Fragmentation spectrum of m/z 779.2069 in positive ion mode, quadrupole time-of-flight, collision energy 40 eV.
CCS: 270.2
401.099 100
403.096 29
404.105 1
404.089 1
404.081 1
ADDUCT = [2M+Na]+
FORMULA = C17H19ClN4O4
